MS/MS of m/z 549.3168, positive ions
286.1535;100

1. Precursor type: [2M+Na]+
2. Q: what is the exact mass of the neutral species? 263.1634
3. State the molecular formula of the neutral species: C14H21N3O2
4. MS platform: Bruker timsTOF Pro 2
5. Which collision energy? 20 eV
6. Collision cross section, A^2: 232.5
